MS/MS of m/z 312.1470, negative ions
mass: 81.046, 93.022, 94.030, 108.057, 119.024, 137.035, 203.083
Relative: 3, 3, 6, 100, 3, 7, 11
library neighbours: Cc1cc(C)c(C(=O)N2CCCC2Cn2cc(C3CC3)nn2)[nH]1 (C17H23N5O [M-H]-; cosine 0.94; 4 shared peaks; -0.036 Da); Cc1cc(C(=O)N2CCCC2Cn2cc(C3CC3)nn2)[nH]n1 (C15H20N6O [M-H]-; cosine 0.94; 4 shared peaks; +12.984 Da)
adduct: [M-H]-
neutral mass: 313.1539
candidate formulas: C16H19N5O2 (+1.3 ppm), C11H20ClN9 (+4.0 ppm), C9H24FN7S2 (+7.7 ppm); 27 CHNOPSFCl formulas within 10 ppm
formula: C16H19N5O2
precursor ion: C16H18N5O2-
fragments: 203.083 C11H11N2O2-; 137.035 C6H5N2O2-; 108.057 C5H6N3-; 94.030 C5H4NO-
smiles: O=C(c1ncccc1O)N1CCCC1Cn1cc(C2CC2)nn1
instrument: Bruker timsTOF Pro 2
collision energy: 40 eV
ccs: 172.1
